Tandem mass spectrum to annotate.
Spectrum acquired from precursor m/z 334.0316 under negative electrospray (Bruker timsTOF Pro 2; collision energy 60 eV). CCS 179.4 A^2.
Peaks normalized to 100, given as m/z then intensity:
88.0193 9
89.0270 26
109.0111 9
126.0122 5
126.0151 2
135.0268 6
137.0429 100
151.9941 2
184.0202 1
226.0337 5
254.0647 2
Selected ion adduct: [M-H]-. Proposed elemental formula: C16H14ClNO3S. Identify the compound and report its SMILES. O=C(O)c1ccc(Cl)c(NC(=O)c2cc3c(s2)CCCC3)c1. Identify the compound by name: 4-chloro-3-(4,5,6,7-tetrahydro-1-benzothiophene-2-amido)benzoic acid.
